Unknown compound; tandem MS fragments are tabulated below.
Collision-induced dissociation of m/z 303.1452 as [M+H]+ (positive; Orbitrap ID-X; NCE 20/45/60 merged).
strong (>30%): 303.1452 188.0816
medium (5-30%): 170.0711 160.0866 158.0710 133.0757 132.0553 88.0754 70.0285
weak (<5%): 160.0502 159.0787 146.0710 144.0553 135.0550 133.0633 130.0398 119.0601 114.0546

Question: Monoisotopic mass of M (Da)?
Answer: 302.1379
Question: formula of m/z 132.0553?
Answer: C7H6N3+
Question: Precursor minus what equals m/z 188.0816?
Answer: C5H9NO2
Question: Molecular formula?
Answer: C15H18N4O3
Question: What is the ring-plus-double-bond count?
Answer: 9
Question: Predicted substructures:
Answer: amide; aniline nitrogen; nitrile; pyridine; morpholine
Question: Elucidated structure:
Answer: N#Cc1ccncc1N1CCOC(C(=O)N2CCOCC2)C1
